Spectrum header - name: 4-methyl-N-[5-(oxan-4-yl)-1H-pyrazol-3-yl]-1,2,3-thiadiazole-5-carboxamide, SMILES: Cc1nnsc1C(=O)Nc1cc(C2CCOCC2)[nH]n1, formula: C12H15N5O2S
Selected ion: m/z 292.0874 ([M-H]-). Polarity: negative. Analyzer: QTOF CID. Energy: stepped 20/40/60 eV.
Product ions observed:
70.9971,12
147.0438,9
162.0673,27 C8H8N3O-
174.0676,9 C9H8N3O-
192.0780,100 C9H10N3O2-
202.0990,2
204.1138,7
264.0807,4
292.0881,19 C12H14N5O2S-
